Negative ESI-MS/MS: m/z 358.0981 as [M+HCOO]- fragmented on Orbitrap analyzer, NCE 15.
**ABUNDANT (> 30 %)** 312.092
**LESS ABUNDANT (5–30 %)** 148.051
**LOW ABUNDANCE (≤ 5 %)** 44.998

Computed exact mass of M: 313.0997. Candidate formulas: C9H14F3N5O4 (+0.3 ppm), C15H15N5OS (+0.5 ppm), C11H20FNO6S (+1.2 ppm), C14H17ClFN3O2 (+1.8 ppm), C10H15F4N5S (+4.7 ppm); 22 CHNOPSFCl formulas within 5 ppm. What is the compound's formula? C15H15N5OS. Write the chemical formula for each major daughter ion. 312.092 C15H14N5OS-, 148.051 C7H6N3O-. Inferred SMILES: Cc1cc(CNC(=O)c2cc(-c3cccs3)nn2C)ncn1.
